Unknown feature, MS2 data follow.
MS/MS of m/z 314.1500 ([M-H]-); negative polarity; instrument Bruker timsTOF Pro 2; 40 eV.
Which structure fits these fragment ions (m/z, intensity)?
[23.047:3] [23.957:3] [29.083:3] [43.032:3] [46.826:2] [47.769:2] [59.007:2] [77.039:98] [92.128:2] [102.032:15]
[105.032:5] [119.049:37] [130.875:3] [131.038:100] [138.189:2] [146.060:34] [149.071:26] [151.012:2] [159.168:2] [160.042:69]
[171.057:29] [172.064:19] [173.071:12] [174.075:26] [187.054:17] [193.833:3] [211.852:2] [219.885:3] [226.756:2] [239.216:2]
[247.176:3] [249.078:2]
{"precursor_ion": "C17H20N3O3-", "formula": "C17H21N3O3", "smiles": "Cc1noc(-c2ccccc2)c1NC(=O)N1CC(C)CC(O)C1", "name": "rac-(3R,5S)-3-hydroxy-5-methyl-N-(3-methyl-5-phenyl-1,2-oxazol-4-yl)piperidine-1-carboxamide"}
